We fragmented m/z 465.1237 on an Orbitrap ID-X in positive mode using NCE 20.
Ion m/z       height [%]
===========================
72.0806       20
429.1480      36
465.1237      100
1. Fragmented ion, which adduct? [M+H]+
2. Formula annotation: C18H18ClF5N6O
3. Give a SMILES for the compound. CNCCCOc1cc(F)c(-c2c(Cl)nc3ncnn3c2NC(C)C(F)(F)F)c(F)c1
4. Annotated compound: Cevipabulin
